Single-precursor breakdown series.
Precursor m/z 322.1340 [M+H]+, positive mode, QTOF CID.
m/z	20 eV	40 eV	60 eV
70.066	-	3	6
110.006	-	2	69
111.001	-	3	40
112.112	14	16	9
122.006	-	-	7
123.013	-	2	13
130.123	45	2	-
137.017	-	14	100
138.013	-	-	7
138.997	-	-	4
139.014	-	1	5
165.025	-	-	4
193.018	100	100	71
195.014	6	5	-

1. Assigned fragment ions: 193.018 C7H5N4OS+, 130.123 C7H16NO+, 112.112 C7H14N+
2. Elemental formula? C14H19N5O2S
3. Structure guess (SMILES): CCC1(O)CCN(C(=O)Nc2c[nH]nc2-c2nccs2)CC1
4. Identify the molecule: 4-ethyl-4-hydroxy-N-[3-(1,3-thiazol-2-yl)-1H-pyrazol-4-yl]piperidine-1-carboxamide
